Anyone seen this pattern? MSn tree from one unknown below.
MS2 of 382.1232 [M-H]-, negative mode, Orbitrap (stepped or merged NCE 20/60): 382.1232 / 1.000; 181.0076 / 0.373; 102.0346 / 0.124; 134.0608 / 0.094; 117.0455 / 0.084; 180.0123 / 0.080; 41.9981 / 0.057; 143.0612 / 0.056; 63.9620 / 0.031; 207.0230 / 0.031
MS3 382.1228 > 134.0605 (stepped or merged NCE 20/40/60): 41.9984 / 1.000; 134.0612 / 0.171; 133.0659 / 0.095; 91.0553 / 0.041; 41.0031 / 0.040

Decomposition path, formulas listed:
C20H20N3O3S- -(C12H12N2O2S)-> C8H8NO-
Question: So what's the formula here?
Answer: C20H21N3O3S
Question: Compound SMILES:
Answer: Cc1ccc(C(=O)N2CCC(N=C3NS(=O)(=O)c4ccccc43)CC2)cc1
